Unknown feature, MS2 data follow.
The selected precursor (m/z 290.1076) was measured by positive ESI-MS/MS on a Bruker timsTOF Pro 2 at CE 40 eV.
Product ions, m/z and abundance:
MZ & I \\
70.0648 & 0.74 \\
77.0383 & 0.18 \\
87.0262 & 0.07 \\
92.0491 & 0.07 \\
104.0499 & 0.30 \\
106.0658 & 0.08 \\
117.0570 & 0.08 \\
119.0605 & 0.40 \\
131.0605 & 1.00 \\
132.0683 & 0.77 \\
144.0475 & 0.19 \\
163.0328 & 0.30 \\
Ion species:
[M+H]+
What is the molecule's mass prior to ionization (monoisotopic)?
289.0997
Give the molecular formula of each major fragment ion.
144.0475 C6H10NOS+, 77.0383 C6H5+, 70.0648 C4H8N+
Write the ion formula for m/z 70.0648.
C4H8N+
Which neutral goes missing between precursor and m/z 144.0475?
C7H6N4
Elemental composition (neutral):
C13H15N5OS
Annotation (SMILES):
O=C(CSCc1nnnn1-c1ccccc1)NC1CC1
